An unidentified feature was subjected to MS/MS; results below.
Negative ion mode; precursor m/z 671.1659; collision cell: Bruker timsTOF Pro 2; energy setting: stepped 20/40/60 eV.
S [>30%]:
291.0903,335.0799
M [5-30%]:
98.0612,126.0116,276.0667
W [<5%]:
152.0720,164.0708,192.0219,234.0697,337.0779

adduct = [2M-H]-
neutral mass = 336.0877
formula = C16H17ClN2O4
rdbe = 9
smiles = CN(C(=O)C1(C(=O)O)CC1)C1CCN(c2ccccc2Cl)C1=O
